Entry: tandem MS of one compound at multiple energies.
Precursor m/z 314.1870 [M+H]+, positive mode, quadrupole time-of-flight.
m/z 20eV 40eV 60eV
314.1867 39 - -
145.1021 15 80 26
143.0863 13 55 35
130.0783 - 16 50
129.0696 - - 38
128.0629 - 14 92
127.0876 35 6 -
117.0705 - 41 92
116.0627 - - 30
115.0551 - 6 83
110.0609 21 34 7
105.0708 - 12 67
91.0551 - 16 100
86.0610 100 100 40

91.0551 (C7H7+) becomes the base peak at high energy, while 86.0610 (C4H8NO+) holds that role at low energy.
For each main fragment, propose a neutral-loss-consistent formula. 145.1021 C11H13+, 143.0863 C11H11+, 130.0783 C10H10+, 128.0629 C10H8+, 127.0876 C6H11N2O+, 117.0705 C9H9+, 116.0627 C9H8+, 115.0551 C9H7+
Best-fit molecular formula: C18H23N3O2
Annotated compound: 3-(5-ethyl-3-methyl-1,2-oxazol-4-yl)-1-[(2-methyl-2,3-dihydro-1H-inden-2-yl)methyl]urea
Structure, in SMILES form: CCc1onc(C)c1NC(=O)NCC1(C)Cc2ccccc2C1
